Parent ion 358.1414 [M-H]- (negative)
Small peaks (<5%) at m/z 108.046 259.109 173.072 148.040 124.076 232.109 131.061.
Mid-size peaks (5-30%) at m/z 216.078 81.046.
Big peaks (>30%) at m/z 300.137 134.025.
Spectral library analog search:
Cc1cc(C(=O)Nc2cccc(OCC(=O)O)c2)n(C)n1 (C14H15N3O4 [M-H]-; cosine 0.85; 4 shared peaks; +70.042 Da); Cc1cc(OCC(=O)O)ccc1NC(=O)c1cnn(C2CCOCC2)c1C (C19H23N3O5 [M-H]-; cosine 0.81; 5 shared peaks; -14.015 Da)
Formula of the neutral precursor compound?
C18H21N3O5
Assign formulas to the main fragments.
300.137 C16H18N3O3-, 216.078 C11H10N3O2-, 134.025 C7H4NO2-, 108.046 C6H6NO-, 81.046 C4H5N2-
Please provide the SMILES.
Cc1cc(C(=O)Nc2cccc(OCC(=O)O)c2)n(C2CCOCC2)n1
MS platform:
Bruker timsTOF Pro 2
Energy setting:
40 eV
CCS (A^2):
188.4
